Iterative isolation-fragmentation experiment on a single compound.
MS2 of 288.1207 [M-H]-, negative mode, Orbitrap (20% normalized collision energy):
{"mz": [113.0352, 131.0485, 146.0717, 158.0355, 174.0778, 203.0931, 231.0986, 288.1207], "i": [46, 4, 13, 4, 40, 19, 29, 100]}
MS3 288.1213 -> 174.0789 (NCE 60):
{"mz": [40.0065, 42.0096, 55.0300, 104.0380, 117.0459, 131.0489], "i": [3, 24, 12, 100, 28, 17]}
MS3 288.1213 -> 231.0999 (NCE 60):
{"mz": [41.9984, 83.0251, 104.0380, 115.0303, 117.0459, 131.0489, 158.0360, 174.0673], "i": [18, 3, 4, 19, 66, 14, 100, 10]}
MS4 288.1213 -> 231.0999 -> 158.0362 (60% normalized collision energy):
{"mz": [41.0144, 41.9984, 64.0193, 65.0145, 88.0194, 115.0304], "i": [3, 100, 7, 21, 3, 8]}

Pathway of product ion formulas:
C12H14N7O2- -(C4H6N2O2)-> C8H8N5-
C12H14N7O2- -(C2H3NO)-> C10H11N6O-
Suggest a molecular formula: C12H15N7O2
Any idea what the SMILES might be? Cn1nnnc1-c1cccc(NC(=O)CNC(=O)CN)c1
